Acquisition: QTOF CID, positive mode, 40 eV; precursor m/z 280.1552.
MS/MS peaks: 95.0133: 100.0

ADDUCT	[M+H]+
FORMULA	C15H21NO4
PRECURSOR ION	C15H22NO4+
SMILES	CCOC(=O)C1(C(C)C)CCN(C(=O)c2ccoc2)C1
